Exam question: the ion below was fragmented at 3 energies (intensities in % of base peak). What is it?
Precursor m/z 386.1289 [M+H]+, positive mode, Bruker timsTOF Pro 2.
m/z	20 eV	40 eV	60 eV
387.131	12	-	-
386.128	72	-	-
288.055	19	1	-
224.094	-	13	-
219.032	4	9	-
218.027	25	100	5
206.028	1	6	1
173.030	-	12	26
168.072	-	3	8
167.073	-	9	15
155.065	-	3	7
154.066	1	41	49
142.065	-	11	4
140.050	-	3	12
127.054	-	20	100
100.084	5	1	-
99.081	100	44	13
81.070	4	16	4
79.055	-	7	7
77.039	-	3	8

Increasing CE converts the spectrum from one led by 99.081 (C6H11O+) to one led by 127.054 (C10H7+).
{"formula": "C18H19N5O3S", "smiles": "C(C1CCOCC1)n1nnnc1CN1c2cccc3cccc(c23)S1(=O)=O"}
